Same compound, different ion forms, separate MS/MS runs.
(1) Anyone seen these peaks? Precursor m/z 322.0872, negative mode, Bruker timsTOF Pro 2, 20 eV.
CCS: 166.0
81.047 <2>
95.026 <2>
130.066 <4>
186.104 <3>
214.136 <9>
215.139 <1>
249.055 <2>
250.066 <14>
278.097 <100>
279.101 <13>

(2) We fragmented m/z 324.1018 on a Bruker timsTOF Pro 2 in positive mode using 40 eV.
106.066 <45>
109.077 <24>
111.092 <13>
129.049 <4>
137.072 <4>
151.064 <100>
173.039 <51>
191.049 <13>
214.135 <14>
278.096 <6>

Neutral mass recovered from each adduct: 323.0945 from 322.0872 as [M-H]-; 323.0945 from 324.1018 as [M+H]+.
1. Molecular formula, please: C14H17N3O4S
2. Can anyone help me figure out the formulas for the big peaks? from the [M+H]+ precursor, 278.096 C13H16N3O2S+; 151.064 C8H9NO2+; 111.092 C6H11N2+; 109.077 C6H9N2+; 106.066 C7H8N+
3. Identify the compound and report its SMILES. CCn1cc(S(=O)(=O)Nc2cccc(CC(=O)O)c2)nc1C
